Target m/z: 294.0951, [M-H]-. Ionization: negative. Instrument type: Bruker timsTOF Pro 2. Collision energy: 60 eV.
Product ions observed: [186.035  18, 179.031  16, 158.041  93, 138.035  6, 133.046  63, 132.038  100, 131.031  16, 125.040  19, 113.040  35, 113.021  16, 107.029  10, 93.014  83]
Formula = C15H15F2NO3
Smiles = N(CC(=O)O)(C(=O)C1CC1c1ccc(F)cc1F)C1CC1
